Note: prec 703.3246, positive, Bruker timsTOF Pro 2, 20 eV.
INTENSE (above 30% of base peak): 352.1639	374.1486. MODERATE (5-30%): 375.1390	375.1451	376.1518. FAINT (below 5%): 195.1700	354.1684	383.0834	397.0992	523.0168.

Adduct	[2M+H]+
Formula	C20H21N3O3
Precursor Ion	C40H43N6O6+
Fragments	352.1639 C20H22N3O3+
Smiles	COc1ccc2cccc(CC(=O)N3CCCCC3c3ncon3)c2c1
